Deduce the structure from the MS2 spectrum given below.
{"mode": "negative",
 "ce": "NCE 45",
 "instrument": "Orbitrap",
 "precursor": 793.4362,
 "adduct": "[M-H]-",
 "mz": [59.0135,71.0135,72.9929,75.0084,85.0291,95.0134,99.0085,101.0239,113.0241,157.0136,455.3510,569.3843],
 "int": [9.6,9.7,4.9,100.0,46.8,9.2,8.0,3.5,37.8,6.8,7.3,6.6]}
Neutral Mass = 794.4453
Fragments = 455.3510 C30H47O3-; 113.0241 C5H5O3-; 99.0085 C4H3O3-; 95.0134 C5H3O2-; 85.0291 C4H5O2-; 75.0084 C2H3O3-; 71.0135 C3H3O2-; 59.0135 C2H3O2-
Formula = C42H66O14
Class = Lipids and lipid-like molecules > Prenol lipids > Terpene glycosides
Smiles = C12=CCC3C4(C)CCC(OC5OC(C(=O)O)C(O)C(O)C5O)C(C)(C)C4CCC3(C)C1(C)CCC1(C(=O)OC3OC(CO)C(O)C(O)C3O)CCC(C)(C)CC21
Name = Wedelin
